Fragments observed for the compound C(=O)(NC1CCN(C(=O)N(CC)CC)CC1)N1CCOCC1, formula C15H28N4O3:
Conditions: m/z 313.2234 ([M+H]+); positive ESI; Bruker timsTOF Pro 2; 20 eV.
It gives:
72.0452 3
88.0763 21
100.0762 43
114.0554 5
153.0663 23
226.1553 100
240.1346 17
